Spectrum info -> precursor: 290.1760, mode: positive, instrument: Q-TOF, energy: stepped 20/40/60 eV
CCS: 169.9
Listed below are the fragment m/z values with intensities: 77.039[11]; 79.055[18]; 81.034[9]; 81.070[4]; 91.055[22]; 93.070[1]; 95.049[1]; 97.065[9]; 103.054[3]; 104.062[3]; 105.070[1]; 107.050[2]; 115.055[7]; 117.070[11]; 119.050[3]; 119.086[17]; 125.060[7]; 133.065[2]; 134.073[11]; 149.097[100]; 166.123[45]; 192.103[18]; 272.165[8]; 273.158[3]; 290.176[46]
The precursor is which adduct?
[M+H]+
Formula:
C17H23NO3
Deduced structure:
c1cc(C)c(OC)cc1CCNC(=O)C1CC2CCC1O2
